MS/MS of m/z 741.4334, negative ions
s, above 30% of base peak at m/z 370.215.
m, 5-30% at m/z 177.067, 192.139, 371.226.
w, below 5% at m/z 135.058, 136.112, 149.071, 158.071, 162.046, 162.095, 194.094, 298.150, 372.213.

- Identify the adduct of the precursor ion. [2M-H]-
- What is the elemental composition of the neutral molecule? C21H29N3O3
- What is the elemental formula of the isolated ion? C42H57N6O6-
- Inferred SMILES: CCc1ccc(C2CCCCCN2C(=O)CCc2c(C)nc(C)[nH]c2=O)o1
- MS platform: Bruker timsTOF Pro 2
- Collision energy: 60 eV
